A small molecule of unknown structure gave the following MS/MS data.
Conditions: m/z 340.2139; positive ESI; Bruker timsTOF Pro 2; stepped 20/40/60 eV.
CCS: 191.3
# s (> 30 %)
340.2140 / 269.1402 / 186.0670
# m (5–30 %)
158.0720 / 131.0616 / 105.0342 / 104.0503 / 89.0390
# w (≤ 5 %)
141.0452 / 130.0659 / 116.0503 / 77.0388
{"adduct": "[M+H]+", "formula": "C19H25N5O", "smiles": "O=C(c1ccc(Cn2cncn2)cc1)N1CCCC1CN1CCCC1", "name": "1-[(4-{2-[(pyrrolidin-1-yl)methyl]pyrrolidine-1-carbonyl}phenyl)methyl]-1H-1,2,4-triazole"}
